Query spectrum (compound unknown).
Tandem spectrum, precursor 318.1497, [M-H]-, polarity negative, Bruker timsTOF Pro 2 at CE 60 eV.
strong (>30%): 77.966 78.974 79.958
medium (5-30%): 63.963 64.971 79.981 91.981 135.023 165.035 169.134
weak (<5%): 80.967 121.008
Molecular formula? C13H25N3O4S. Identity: 2-cyclopentyl-N-{2-[(morpholine-4-sulfonyl)amino]ethyl}acetamide. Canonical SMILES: O=C(CC1CCCC1)NCCNS(=O)(=O)N1CCOCC1.
